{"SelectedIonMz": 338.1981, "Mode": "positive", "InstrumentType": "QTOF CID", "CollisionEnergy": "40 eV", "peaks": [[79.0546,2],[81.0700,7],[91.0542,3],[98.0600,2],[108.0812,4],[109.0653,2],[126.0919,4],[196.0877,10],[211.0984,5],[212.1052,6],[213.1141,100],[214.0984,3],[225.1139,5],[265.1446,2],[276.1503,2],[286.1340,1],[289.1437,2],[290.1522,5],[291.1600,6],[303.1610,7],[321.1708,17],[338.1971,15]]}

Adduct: [M+H]+
Formula: C19H23N5O
Fragments: 321.1708 C19H21N4O+, 303.1610 C19H19N4+, 291.1600 C18H19N4+, 290.1522 C18H18N4+, 213.1141 C12H13N4+, 211.0984 C12H11N4+, 196.0877 C12H10N3+, 81.0700 C6H9+
Smiles: NC12CCC(CNc3nc(-c4ccccn4)nc4c3CCC4)(C1)OC2
